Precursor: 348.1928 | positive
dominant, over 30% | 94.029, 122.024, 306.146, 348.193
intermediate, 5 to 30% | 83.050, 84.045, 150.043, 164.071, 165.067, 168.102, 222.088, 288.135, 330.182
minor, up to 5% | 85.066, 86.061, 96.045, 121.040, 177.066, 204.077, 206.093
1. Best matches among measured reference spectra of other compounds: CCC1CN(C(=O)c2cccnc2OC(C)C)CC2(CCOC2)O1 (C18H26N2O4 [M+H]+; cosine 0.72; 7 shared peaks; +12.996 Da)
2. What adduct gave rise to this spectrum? [M+H]+
3. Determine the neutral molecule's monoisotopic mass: 347.1845
4. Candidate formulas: C18H25N3O4 (+2.9 ppm), C16H22FN7O (-4.2 ppm), C13H25F4N3O3 (+6.7 ppm), C15H26F5NO2 (-8.2 ppm); 35 CHNOPSFCl formulas within 10 ppm
5. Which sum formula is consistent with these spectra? C18H25N3O4
6. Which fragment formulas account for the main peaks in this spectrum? 306.146 C15H20N3O4+, 122.024 C6H4NO2+, 94.029 C5H4NO+
7. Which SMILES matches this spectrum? CC(C)Oc1cncc(C(=O)NC2CCN(C3CCOCC3)C2=O)c1
8. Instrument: Bruker timsTOF Pro 2
9. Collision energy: stepped 20/40/60 eV
10. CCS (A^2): 198.5
